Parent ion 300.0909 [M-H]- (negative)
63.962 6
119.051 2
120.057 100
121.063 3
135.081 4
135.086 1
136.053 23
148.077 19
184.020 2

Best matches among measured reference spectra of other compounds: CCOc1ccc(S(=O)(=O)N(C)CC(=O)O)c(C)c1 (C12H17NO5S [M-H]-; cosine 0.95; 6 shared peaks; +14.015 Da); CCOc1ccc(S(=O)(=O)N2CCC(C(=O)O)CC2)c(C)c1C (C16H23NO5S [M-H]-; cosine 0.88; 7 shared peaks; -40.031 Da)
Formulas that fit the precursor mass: C13H19NO5S (-0.7 ppm), C9H15F4N5S (-0.8 ppm), C8H20ClN5O3S (+2.1 ppm), C11H16FN5O2S (-9.0 ppm), C8H17ClFN5O4 (+9.5 ppm); 37 CHNOPSFCl formulas within 10 ppm
Q: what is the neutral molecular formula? C13H19NO5S
SMILES: c1c(C)c(S(=O)(=O)N(C)C(C)C(=O)O)cc(C)c1OC
Instrument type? Bruker timsTOF Pro 2
Which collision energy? 60 eV
CCS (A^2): 181.1
